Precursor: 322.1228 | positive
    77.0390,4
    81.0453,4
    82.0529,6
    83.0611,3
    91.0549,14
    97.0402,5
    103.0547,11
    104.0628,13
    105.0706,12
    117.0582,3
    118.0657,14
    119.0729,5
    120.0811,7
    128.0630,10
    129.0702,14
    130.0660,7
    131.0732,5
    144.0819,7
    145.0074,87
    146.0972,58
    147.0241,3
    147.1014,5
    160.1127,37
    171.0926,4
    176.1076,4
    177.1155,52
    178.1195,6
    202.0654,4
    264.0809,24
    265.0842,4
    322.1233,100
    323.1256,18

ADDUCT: [M+H]+
FORMULA: C15H19N3O3S
FRAGMENTS: 264.0809 C12H14N3O2S+; 177.1155 C11H15NO+; 160.1127 C11H14N+; 146.0972 C10H12N+; 145.0074 C4H5N2O2S+; 129.0702 C10H9+; 118.0657 C8H8N+; 91.0549 C7H7+
SMILES: CC1COC(c2ccccc2)CN1S(=O)(=O)c1cnn(C)c1
INSTRUMENT: Bruker timsTOF Pro 2
COLLISION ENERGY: stepped 20/40/60 eV
CCS: 166.7
